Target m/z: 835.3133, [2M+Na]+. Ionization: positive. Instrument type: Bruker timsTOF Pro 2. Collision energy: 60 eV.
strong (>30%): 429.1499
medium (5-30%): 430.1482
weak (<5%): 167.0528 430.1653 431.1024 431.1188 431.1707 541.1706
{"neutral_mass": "406.1617", "formula": "C20H21F3N4O2"}
